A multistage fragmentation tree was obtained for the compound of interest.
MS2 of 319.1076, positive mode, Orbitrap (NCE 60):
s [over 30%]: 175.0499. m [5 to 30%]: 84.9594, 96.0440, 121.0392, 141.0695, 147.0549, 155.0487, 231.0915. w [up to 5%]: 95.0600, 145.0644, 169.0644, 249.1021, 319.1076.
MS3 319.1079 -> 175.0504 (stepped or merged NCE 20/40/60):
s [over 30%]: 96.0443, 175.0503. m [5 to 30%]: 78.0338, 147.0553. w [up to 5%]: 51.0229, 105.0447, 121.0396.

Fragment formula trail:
C19H15N2O3+ -(C10H8O)-> C9H7N2O2+
1. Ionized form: [M+H]+
2. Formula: C19H14N2O3
3. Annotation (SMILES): O=C1CC2c3ccccc3C1C1C(=O)N(c3cccnc3)C(=O)C21
4. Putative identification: 11-(3-pyridinyl)-11-azatetracyclo[6.5.2.0~2,7~.0~9,13~]pentadeca-2,4,6-triene-10,12,14-trione
